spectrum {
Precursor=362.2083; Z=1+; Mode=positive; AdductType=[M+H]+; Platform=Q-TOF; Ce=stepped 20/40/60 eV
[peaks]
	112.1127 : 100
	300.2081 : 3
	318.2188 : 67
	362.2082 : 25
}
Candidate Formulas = C12H24F5N7 (-0.9 ppm), C19H27N3O4 (+2.4 ppm), C14H28ClN7O2 (+4.8 ppm), C13H28N7O3P (+5.3 ppm), C18H30F2NO2P (+7.8 ppm); 36 CHNOPSFCl formulas within 10 ppm
Formula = C19H27N3O4
Smiles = CC(C)(C(=O)O)C(=O)Nc1cccc(NC(=O)CN2CCCCCC2)c1
